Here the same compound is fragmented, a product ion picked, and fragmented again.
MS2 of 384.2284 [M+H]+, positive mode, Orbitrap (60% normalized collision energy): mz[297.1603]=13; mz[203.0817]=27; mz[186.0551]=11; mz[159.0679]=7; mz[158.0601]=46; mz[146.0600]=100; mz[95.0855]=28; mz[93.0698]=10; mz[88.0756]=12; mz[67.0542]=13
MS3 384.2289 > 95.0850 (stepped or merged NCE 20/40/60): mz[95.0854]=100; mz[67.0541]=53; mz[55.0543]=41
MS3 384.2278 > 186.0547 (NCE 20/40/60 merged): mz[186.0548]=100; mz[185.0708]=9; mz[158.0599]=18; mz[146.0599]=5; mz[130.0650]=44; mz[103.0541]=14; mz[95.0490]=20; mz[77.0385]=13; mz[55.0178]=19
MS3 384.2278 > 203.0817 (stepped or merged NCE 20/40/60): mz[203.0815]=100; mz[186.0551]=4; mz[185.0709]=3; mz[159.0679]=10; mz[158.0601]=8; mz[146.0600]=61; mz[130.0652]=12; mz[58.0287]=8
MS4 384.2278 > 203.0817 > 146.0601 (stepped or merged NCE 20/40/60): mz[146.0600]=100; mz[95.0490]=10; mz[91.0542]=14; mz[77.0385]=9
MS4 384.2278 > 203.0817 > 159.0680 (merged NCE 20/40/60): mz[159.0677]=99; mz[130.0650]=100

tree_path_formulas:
C22H30N3O3+ -(C15H19N3O3)-> C7H11+
C22H30N3O3+ -(C11H22N2O)-> C11H8NO2+
C22H30N3O3+ -(C11H19NO)-> C11H11N2O2+ -(C2H3NO)-> C9H8NO+
C22H30N3O3+ -(C11H19NO)-> C11H11N2O2+ -(CH2NO)-> C10H9NO+
Question: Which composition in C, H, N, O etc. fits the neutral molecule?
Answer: C22H29N3O3
Question: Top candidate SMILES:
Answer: O=C(Cn1ccc(=O)c2ccccc21)NCC1(N2CCOCC2)CCCCC1
